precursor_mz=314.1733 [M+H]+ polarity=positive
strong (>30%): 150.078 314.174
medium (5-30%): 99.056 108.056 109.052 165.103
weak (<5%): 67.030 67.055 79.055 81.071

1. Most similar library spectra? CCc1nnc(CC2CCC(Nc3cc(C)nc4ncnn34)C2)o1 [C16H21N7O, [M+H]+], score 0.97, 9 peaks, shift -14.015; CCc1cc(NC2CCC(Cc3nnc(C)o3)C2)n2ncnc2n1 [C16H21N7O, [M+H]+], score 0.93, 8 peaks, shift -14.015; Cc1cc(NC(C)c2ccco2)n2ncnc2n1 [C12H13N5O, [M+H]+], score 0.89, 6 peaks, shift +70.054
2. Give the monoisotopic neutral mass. 313.1651
3. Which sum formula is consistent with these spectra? C15H19N7O
4. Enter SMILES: Cc1cc(NC2CCC(Cc3nnc(C)o3)C2)n2ncnc2n1
5. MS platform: Bruker timsTOF Pro 2
6. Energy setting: stepped 20/40/60 eV
7. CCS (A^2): 173.2
